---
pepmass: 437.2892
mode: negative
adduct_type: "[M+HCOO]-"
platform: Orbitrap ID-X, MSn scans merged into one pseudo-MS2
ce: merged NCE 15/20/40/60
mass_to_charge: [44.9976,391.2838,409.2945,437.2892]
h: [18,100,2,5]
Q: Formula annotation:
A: C24H40O4
Q: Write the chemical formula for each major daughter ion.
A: 391.2838 C24H39O4-; 44.9976 CHO2-
Q: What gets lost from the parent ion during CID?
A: CH2O2 (formic acid from the adduct) to 391.2838
Q: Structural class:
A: Lipids and lipid-like molecules > Steroids and steroid derivatives > Bile acids, alcohols and derivatives
Q: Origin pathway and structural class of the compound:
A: Terpenoids > Steroids > Cholane steroids
Q: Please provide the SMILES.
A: CC(CCC(=O)O)C1CCC2C3CC(O)C4CC(O)CCC4(C)C3CCC12C
Q: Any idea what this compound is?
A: Hyodeoxycholic acid
Q: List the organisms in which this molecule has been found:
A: Mus musculus, Ginkgo biloba
